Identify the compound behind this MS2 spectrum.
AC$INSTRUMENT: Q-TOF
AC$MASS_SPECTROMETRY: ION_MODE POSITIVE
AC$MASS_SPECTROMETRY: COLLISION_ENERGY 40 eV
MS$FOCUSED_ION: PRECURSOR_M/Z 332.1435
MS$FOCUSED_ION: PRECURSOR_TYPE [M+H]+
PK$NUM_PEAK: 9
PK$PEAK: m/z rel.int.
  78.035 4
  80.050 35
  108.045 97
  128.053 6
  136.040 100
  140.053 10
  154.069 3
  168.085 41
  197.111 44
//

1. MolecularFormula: C17H21N3O2S
2. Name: 1-{2-[3-(4-ethyl-1,3-thiazol-2-yl)piperidin-1-yl]-2-oxoethyl}-1,2-dihydropyridin-2-one
3. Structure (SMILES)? CCc1csc(C2CCCN(C(=O)Cn3ccccc3=O)C2)n1
